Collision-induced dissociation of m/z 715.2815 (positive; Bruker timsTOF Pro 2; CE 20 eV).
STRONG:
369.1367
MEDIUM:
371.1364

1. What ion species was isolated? [2M+Na]+
2. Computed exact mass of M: 346.1463
3. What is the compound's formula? C17H22N4O2S
